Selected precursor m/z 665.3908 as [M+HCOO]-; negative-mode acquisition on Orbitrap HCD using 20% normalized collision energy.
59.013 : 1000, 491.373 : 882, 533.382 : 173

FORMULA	C35H56O9
NP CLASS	Terpenoids / Triterpenoids / Dammarane and Protostane triterpenoids
SMILES	C=C(C)C(O)CCC(C)(O)C1(O)CCC2(C)C1C(OC(C)=O)CC1C3(C)CCC(OC(=O)CC(=O)O)C(C)(C)C3CCC12C
REPORTED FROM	Betula pendula
